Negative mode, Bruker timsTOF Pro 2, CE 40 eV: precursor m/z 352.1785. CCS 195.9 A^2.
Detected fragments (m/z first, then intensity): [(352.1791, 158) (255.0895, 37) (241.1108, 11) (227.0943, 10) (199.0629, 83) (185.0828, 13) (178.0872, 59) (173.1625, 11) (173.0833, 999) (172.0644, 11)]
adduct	[M-H]-
formula	C19H23N5O2
smiles	Cc1c(-c2ccncc2)n[nH]c1NC(=O)C1CC(=O)N(C2CCCC2)C1
